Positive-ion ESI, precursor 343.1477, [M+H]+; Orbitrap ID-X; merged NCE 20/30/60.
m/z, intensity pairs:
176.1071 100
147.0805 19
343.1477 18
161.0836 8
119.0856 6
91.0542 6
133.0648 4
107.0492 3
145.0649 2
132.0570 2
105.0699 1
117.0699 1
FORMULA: C19H22N2O2S
SMILES: CSc1cccc(NC(=O)CN2CCc3ccc(O)cc3CC2)c1
